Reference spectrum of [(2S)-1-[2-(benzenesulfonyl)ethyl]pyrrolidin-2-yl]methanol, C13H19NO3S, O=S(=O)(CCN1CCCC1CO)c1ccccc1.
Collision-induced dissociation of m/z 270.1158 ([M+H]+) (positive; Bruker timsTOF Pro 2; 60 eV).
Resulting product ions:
114.0918 100 C6H12NO+
70.0657 42 C4H8N+
77.0392 26 C6H5+
96.0815 25 C6H10N+
82.0659 22 C5H8N+
110.0966 18 C7H12N+
84.0810 17 C5H10N+
83.0738 10 C5H9N+
85.0653 9 C5H9O+
100.0760 8 C5H10NO+
128.1076 6 C7H14NO+
94.0655 6 C6H8N+
